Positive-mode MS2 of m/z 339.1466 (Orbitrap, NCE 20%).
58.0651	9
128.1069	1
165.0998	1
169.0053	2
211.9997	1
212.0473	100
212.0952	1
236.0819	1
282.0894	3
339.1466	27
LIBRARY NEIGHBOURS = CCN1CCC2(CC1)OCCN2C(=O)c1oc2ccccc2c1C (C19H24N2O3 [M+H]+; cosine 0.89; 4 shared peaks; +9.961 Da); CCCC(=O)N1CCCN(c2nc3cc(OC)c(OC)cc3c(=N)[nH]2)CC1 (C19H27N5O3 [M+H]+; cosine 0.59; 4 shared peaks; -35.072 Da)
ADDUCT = [M+H]+
NEUTRAL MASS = 338.1397
FORMULA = C17H23ClN2O3
FRAGMENTS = 282.0894 C14H17ClNO3+, 212.0473 C10H11ClNO2+, 58.0651 C3H8N+
SMILES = CCN1CCC2(CC1)OCCN2C(=O)c1ccc(OC)c(Cl)c1
NAME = 4-(3-chloro-4-methoxybenzoyl)-8-ethyl-1-oxa-4,8-diazaspiro[4.5]decane
